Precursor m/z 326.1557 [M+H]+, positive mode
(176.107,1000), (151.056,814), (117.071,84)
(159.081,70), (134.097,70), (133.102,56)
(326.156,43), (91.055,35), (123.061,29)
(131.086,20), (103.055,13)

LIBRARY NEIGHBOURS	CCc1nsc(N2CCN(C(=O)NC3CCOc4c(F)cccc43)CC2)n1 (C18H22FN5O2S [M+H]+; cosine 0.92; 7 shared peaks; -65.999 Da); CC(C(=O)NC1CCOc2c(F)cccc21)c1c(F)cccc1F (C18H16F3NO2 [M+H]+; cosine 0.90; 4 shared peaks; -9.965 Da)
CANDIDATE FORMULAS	C12H22ClF2N5O (+1.0 ppm), C14H26Cl2FN3 (-1.1 ppm), C20H20FNO2 (+1.9 ppm), C20H23NOS (-5.0 ppm); 33 CHNOPSFCl formulas within 10 ppm
FORMULA	C20H20FNO2
PRECURSOR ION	C20H21FNO2+
FRAGMENTS	176.107 C11H14NO+, 151.056 C9H8FO+, 91.055 C7H7+
SMILES	O=C(CC1CC1c1ccccc1)NC1CCOc2c(F)cccc21
INSTRUMENT	Bruker timsTOF Pro 2
COLLISION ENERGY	20 eV
CCS	179.5
